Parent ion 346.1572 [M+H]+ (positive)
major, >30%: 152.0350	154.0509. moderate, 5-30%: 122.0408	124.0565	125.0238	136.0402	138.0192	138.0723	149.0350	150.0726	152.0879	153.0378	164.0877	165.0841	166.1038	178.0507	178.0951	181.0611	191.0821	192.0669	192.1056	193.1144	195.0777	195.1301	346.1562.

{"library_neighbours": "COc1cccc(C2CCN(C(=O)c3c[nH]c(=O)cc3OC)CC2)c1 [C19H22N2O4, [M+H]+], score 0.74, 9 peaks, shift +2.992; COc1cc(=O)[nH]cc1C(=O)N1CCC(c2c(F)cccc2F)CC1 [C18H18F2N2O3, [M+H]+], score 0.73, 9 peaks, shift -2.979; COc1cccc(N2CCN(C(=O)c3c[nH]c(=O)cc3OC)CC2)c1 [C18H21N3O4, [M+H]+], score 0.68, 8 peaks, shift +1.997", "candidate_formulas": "C10H27N5O4S2 (-1.5 ppm), C18H20FN3O3 (+3.1 ppm), C16H17F2N7 (-4.1 ppm), C13H26F2NO5P (-5.0 ppm), C21H19N3O2 (+6.4 ppm); 58 CHNOPSFCl formulas within 10 ppm", "formula": "C18H20FN3O3", "smiles": "COc1cc(=O)[nH]cc1C(=O)N1CCN(c2ccccc2F)CC1C", "instrument": "Bruker timsTOF Pro 2", "collision_energy": "40 eV", "ccs": "187.6"}
